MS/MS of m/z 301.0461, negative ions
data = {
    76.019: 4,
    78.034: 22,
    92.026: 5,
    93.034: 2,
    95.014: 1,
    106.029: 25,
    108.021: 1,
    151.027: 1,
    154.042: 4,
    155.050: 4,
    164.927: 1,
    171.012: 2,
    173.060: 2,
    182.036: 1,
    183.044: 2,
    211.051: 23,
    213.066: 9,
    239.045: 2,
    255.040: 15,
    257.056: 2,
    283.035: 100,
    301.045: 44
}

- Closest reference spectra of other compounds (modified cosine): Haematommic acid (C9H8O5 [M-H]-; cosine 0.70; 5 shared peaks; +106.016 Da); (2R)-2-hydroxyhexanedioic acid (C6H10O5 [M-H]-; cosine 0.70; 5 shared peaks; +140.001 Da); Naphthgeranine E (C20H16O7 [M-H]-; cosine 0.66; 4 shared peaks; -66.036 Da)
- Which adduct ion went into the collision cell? [M-H]-
- Which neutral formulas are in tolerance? C10H14F4N2S2 (-0.3 ppm), C17H15ClOS (+0.5 ppm), C14H10N2O6 (-1.7 ppm), C15H11FN2O2S (+2.8 ppm), C15H14N2OS2 (-4.6 ppm); 32 CHNOPSFCl formulas within 5 ppm
- What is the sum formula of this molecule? C14H10N2O6
- Interpreted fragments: 283.035 C14H7N2O5-; 211.051 C12H7N2O2-; 106.029 C6H4NO-
- Which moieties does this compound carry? carboxylic acid, phenol, benzene ring
- Output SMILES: O=C(O)c1cc(N=Nc2ccc(O)c(C(=O)O)c2)ccc1O
- Compound: Olsalazine
- MS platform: Orbitrap ID-X
- CE: merged NCE 20/30/60
